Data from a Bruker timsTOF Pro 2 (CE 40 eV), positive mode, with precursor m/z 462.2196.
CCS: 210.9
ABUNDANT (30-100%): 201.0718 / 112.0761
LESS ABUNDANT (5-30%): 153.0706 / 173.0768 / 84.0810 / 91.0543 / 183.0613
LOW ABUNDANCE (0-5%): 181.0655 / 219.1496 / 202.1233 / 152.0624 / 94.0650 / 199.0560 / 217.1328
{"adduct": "[M+H]+", "candidate_formulas": "C29H32ClNO2 (+0.4 ppm), C27H28FN3O3 (+1.9 ppm), C13H32ClN9O7 (+2.2 ppm), C32H28FNO (-6.9 ppm), C17H32FN9OS2 (-6.9 ppm); 162 CHNOPSFCl formulas within 10 ppm", "formula": "C27H28FN3O3", "precursor_ion": "C27H29FN3O3+", "groups": "amide; urea; benzene ring; piperidine; aryl fluoride", "smiles": "O=C(NCc1ccccc1)C1CCN(C(=O)NCc2ccccc2Oc2ccc(F)cc2)CC1"}
